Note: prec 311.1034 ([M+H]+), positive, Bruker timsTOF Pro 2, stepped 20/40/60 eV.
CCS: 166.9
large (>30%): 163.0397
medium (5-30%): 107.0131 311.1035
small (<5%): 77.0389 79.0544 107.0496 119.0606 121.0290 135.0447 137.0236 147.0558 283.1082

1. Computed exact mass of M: 310.0954
2. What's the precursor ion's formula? C17H15N2O4+
3. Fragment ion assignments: 163.0397 C9H7O3+, 135.0447 C8H7O2+, 107.0496 C7H7O+, 107.0131 C6H3O2+, 77.0389 C6H5+
4. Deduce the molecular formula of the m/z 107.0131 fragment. C6H3O2+
5. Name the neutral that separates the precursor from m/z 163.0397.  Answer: C8H8N2O
6. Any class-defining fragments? 77.0389 = phenyl
7. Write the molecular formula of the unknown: C17H14N2O4
8. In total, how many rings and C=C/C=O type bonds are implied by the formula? 12
9. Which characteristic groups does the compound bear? amide, lactam, benzene ring
10. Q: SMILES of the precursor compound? O=C1CN(C(=O)c2cccc3c2OCCO3)c2ccccc2N1
11. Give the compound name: 4-(2,3-dihydro-1,4-benzodioxine-5-carbonyl)-1,2,3,4-tetrahydroquinoxalin-2-one
